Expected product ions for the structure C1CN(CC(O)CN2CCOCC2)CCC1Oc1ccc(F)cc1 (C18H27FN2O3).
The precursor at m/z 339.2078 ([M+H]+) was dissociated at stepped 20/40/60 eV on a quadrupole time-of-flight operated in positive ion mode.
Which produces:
339.208; 1.00 = C18H28FN2O3+
144.102; 0.51 = C7H14NO2+
252.140; 0.50 = C14H19FNO2+
100.076; 0.48 = C5H10NO+
208.114; 0.17 = C12H15FNO+
141.115; 0.06 = C8H15NO+
97.089; 0.04 = C6H11N+
140.107; 0.04 = C8H14NO+
96.081; 0.04 = C6H10N+
109.045; 0.03 = C7H6F+
70.066; 0.02 = C4H8N+
82.066; 0.02 = C5H8N+
CCS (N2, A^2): 183.4
